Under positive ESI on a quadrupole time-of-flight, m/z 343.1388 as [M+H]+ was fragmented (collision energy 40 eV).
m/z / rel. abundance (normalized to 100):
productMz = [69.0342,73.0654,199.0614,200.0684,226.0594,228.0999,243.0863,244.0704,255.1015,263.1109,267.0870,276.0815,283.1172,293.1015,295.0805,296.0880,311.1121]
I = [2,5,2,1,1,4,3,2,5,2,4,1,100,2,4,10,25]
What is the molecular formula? C15H17F3N4O2. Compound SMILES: COC(C)(C)C(=O)Nc1cc(-c2n[nH]c(C)n2)cc(C(F)(F)F)c1.
